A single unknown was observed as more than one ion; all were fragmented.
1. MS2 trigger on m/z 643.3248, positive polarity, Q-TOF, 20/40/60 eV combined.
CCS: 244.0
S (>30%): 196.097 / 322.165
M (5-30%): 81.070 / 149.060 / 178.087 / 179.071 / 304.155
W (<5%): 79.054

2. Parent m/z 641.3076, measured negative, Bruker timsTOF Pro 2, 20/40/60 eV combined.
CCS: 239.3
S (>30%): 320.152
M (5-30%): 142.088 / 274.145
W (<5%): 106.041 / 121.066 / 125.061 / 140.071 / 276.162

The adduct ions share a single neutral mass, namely 321.1588 from 643.3248 as [2M+H]+, 321.1574 from 641.3076 as [2M-H]-.
FORMULA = C17H23NO5
FRAGMENTS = from the [2M-H]- precursor, 320.152 C17H22NO5-, 276.162 C16H22NO3-, 274.145 C16H20NO3-, 142.088 C7H12NO2-
SMILES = COc1cc(C(=O)O)ccc1CCNC(=O)C1CCC(O)CC1
